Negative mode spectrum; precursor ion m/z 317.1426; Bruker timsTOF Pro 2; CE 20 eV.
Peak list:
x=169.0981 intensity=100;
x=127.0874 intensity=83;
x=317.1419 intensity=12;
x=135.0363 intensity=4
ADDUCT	[M-H]-
NEUTRAL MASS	318.1492
FORMULA	C16H19FN4O2
RDBE	9
SMILES	CC(=O)N1CCN(C(=O)CCNc2ccc(F)cc2C#N)CC1
